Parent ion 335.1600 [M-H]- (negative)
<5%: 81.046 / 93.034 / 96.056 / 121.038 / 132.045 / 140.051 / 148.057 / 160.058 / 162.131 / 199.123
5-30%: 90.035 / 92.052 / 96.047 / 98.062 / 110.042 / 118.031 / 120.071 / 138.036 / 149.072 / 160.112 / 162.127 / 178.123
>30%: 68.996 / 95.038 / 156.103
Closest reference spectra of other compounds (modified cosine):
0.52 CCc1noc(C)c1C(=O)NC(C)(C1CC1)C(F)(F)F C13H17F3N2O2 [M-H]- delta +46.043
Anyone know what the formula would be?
C15H23F3N2O3
Which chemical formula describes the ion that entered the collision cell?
C15H22F3N2O3-
Propose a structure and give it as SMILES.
O=C(O)CN(C(=O)C1CCN(CC(F)(F)F)C1)C1CCCCC1
Instrument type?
Bruker timsTOF Pro 2
Energy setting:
60 eV
CCS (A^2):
192.1
